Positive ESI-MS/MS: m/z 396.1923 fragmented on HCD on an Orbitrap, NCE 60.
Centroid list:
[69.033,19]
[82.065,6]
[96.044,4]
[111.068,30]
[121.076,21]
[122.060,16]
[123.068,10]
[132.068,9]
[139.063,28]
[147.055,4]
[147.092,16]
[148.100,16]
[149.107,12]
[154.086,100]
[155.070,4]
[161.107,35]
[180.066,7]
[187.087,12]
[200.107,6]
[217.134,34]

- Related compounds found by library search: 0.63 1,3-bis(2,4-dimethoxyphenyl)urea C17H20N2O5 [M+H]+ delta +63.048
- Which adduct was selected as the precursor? [M+H]+
- Which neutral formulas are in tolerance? C15H30F4NO4P (+0.4 ppm), C16H31Cl2N5O2 (-1.2 ppm), C22H25N3O4 (+1.3 ppm); 41 CHNOPSFCl formulas within 5 ppm
- What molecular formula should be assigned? C22H25N3O4
- Fragment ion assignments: 217.134 C13H17N2O+, 161.107 C10H13N2+, 154.086 C8H12NO2+, 139.063 C7H9NO2+, 111.068 C6H9NO+
- To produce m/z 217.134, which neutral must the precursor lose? C9H9NO3
- Index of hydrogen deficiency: 12
- Output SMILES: COc1cc(NC(=O)Nc2ccc3c(c2)CCCN3C(=O)C2CC2)cc(OC)c1
